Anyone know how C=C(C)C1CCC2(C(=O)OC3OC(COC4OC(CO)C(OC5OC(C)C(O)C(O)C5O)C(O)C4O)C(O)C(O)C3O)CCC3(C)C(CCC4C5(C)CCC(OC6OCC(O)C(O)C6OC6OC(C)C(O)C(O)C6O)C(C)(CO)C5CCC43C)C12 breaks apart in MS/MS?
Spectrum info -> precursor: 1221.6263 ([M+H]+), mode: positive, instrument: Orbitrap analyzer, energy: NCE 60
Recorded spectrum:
85.028:999 83.049:583 71.049:486 69.033:322 95.086:290 107.085:288 111.044:252 121.101:223 81.070:213 147.117:200 93.070:190 97.028:182 105.070:180
